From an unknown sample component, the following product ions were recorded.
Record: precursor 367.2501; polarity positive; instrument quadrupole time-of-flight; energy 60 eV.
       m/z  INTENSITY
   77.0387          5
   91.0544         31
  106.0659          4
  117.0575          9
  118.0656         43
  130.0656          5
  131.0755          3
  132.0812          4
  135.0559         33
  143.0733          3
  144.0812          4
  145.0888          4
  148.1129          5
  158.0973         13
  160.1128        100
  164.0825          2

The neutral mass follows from [M+H]+ as 367.2501 - 1.0073 = 366.2428 Da.
Mass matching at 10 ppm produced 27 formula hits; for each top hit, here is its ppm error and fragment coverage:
C19H31FN4O2 -0.8 ppm, 99%
C20H35N2O2P -2.2 ppm, 98%
C22H30N4O +2.4 ppm, 99%
C21H35ClN2O -2.6 ppm, 89%
C19H34N4OS -6.9 ppm, 99%
Rather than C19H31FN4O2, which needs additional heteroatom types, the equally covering C22H30N4O is selected (+2.4 ppm, RDBE 10).
MS2 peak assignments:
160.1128 C11H14N+, loss of C11H17N3O
158.0973 C11H12N+, loss of C11H19N3O
135.0559 C7H7N2O+, loss of C15H24N2
118.0656 C8H8N+, loss of C14H23N3O
91.0544 C7H7+, loss of C15H24N4O; benzyl/tropylium
Spectrum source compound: c1ccc(CNC(=O)c2cc(C3CC3)nn2C(C)(C)C)c(N2CCCC2)c1, C22H30N4O.
